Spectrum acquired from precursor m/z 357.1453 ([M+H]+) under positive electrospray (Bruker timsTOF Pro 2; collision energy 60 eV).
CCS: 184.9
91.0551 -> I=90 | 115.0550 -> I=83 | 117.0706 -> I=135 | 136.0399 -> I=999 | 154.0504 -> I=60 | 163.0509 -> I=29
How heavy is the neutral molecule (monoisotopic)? 356.1372. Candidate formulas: C11H22ClFN6O4 (+1.4 ppm), C19H20N2O5 (+2.3 ppm), C17H22F2N2O2S (+2.9 ppm), C16H24N2O5S (-7.2 ppm); 79 CHNOPSFCl formulas within 10 ppm. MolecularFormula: C19H20N2O5. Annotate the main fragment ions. 136.0399 C7H6NO2+; 117.0706 C9H9+; 115.0550 C9H7+; 91.0551 C7H7+. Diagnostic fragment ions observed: 91.0551 = benzyl/tropylium. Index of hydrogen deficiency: 11. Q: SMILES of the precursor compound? O=C(O)CCC(Cc1ccccc1)NC(=O)c1cc2c(cn1)OCCO2.
